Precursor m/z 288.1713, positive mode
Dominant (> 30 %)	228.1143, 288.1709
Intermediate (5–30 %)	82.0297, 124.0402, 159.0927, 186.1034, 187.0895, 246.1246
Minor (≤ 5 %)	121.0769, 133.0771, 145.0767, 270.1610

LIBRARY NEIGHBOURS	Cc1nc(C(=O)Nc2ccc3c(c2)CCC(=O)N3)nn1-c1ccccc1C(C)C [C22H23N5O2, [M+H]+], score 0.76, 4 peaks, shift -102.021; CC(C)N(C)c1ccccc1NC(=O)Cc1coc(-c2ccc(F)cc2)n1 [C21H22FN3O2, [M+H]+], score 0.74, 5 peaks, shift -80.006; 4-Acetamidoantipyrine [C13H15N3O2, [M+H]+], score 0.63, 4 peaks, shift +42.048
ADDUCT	[M+H]+
CANDIDATE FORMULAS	C9H21N9S (-0.1 ppm), C7H23FN7O2P (+1.9 ppm), C16H21N3O2 (+2.3 ppm), C13H25ClF3N (+4.4 ppm), C11H21F4N3O (+6.8 ppm); 14 CHNOPSFCl formulas within 10 ppm
FORMULA	C16H21N3O2
PRECURSOR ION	C16H22N3O2+
SMILES	Cc1nc(C(=O)Nc2ccccc2N(C)C(C)C)c(C)o1
NAME	2,5-dimethyl-N-{2-[methyl(propan-2-yl)amino]phenyl}-1,3-oxazole-4-carboxamide
INSTRUMENT	Bruker timsTOF Pro 2
COLLISION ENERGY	20/40/60 eV combined
CCS	167.9
